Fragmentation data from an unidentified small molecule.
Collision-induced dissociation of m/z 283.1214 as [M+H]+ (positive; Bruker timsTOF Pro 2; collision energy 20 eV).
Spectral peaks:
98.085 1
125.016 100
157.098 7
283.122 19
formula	C14H19ClN2O2
smiles	O=C(COCc1ccccc1Cl)N1CCNCC1C
